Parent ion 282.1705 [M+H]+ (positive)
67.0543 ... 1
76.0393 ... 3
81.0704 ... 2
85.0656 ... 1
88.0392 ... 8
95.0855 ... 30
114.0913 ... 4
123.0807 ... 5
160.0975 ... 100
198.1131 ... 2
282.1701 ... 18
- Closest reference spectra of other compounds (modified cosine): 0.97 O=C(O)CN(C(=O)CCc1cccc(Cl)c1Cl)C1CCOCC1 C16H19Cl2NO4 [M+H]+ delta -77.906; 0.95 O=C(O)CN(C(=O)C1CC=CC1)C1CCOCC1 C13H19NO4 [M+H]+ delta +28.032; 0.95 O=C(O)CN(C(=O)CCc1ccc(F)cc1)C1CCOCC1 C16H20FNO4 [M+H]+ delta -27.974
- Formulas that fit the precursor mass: C15H23NO4 (+1.8 ppm), C9H24N5O3P (+5.5 ppm), C16H24FNS (+6.7 ppm), C8H20FN7O3 (+7.3 ppm); 12 CHNOPSFCl formulas within 10 ppm
- So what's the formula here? C15H23NO4
- Proposed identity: 2-[2-(cyclohex-1-en-1-yl)-N-(oxan-4-yl)acetamido]acetic acid
- Give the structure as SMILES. O=C(O)CN(C(=O)CC1=CCCCC1)C1CCOCC1
- Instrument: Bruker timsTOF Pro 2
- Which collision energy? 20 eV
- CCS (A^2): 166.8
